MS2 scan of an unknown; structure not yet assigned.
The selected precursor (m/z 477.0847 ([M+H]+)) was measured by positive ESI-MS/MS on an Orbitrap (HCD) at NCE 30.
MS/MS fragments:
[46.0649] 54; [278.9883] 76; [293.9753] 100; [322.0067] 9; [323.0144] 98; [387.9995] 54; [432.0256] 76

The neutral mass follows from [M+H]+ as 477.0847 - 1.0073 = 476.0774 Da.
Elemental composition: C22H25BrN2O3S, +1.0 ppm, RDBE 11.
The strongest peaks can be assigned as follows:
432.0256 C20H19BrNO3S+, loss of dimethylamine or ethylamine (C2H7N)
387.9995 C18H15BrNO2S+, loss of C4H11NO
322.0067 C14H13BrNO3+, loss of C8H13NS
293.9753 C12H9BrNO3+, loss of C10H17NS
46.0649 C2H8N+, loss of C20H18BrNO3S
Fragment-to-structure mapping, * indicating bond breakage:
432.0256 *Cc1c(O)c(Br)cc2c1c(C(=O)OCC)c(CSc1ccccc1)n2C
387.9995 *Cc1c(O)c(Br)cc2c1c(C(*)=O)c(CSc1ccccc1)n2C
322.0067 *Cc1c(O)c(Br)cc2c1c(C(=O)OCC)c(C*)n2C
293.9753 *c1c(O)c(Br)cc2c1c(C(=O)OCC)c(*)n2C
Assigned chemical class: Organoheterocyclic compounds > Indoles and derivatives > Indolecarboxylic acids and derivatives
The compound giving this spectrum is Arbidol, C22H25BrN2O3S, SMILES CCOC(=O)c1c(CSc2ccccc2)n(C)c2cc(Br)c(O)c(CN(C)C)c12.
Isomers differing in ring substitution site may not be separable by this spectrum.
